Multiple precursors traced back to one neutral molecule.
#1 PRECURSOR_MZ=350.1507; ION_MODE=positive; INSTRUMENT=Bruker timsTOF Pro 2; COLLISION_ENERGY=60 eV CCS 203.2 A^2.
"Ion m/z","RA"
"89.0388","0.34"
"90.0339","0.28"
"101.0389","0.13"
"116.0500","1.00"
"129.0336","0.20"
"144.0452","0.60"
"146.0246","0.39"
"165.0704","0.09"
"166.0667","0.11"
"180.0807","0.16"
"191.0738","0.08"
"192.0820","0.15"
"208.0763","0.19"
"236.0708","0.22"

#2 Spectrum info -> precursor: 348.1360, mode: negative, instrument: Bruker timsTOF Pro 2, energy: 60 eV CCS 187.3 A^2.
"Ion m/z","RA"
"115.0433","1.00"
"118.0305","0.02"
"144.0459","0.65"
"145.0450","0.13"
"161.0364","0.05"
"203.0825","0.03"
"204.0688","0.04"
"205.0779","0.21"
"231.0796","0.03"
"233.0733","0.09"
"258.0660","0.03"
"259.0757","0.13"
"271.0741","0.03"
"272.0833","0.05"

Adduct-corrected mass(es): 349.1434 from 350.1507 as [M+H]+; 349.1433 from 348.1360 as [M-H]-.
Which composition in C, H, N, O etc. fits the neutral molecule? C20H19N3O3. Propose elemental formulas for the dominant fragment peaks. from the [M-H]- precursor, 233.0733 C15H9N2O-, 205.0779 C14H9N2-, 161.0364 C8H5N2O2-, 144.0459 C9H6NO-, 115.0433 C8H5N-. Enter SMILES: CCCNC(=O)c1ccccc1NC(=O)c1ccc(-c2cnco2)cc1.
